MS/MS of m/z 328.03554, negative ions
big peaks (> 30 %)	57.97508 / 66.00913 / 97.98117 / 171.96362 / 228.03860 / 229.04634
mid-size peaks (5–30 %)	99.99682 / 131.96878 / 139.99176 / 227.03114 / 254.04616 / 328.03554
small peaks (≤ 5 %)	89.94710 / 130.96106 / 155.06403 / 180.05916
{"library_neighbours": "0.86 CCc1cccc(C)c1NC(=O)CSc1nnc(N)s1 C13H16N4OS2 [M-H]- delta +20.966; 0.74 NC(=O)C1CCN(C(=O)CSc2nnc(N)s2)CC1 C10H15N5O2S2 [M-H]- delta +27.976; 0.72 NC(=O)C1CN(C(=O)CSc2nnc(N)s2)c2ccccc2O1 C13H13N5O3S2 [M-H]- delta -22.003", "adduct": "[M-H]-", "formula": "C11H15N5OS3", "fragments": "171.96362 C4H2N3OS2-, 97.98117 C2N3S-, 57.97508 CNS-", "rdbe": "7", "smiles": "c1(N)nnc(SCC(=O)Nc2nc(C(C)(C)C)cs2)s1", "instrument": "Orbitrap ID-X", "collision_energy": "NCE 30%"}
